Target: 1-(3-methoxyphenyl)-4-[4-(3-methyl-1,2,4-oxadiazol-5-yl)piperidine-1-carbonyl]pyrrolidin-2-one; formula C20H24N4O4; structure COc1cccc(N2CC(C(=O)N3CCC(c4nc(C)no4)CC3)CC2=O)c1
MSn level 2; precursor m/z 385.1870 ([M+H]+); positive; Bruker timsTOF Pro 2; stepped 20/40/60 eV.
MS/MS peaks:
No., Product m/z, RA %, label
1, 77.0386, 3, C6H5+
2, 93.0574, 3, C6H7N+
3, 108.0574, 10, C5H6N3+
4, 121.0527, 6, 
5, 136.0763, 100, C8H10NO+
6, 168.1140, 3, C8H14N3O+
7, 222.1250, 2, C11H16N3O2+
8, 250.1190, 24, C12H16N3O3+
9, 385.1874, 25, C20H25N4O4+
